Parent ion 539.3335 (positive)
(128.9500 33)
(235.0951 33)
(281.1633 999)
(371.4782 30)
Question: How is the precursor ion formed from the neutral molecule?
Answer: [2M+Na]+
Question: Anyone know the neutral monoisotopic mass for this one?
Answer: 258.1732
Question: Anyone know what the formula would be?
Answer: C16H22N2O
Question: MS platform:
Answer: Bruker timsTOF Pro 2
Question: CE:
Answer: 20/60 eV combined
Question: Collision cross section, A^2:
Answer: 237.0
